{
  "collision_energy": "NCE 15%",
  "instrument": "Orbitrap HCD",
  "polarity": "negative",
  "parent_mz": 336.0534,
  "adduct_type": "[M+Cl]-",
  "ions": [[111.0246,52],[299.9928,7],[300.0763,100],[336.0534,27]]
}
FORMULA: C13H11F4N3O
FRAGMENTS: 300.0763 C13H10F4N3O-, 111.0246 C6H4FO-
SMILES: C(CNc1cc(C(F)(F)F)ncn1)Oc1ccc(F)cc1
